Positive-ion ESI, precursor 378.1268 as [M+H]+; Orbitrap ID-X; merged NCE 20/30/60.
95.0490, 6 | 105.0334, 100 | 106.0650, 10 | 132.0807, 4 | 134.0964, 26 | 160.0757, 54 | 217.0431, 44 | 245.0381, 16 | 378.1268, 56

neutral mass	377.1198
formula	C21H19N3O2S
fragments	245.0381 C12H9N2O2S+; 217.0431 C11H9N2OS+; 160.0757 C10H10NO+; 134.0964 C9H12N+; 105.0334 C7H5O+
diagnostic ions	105.0334 = benzoyl
smiles	O=C(Nc1nc(CC(=O)N2CCCc3ccccc32)cs1)c1ccccc1
